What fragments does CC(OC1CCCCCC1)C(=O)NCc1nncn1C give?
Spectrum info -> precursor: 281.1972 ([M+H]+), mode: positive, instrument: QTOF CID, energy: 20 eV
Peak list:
> 30 %	185.104 [C7H13N4O2+] / 113.083 [C4H9N4+]
5–30 %	281.197 [C14H25N4O2+] / 97.102 [C7H13+]
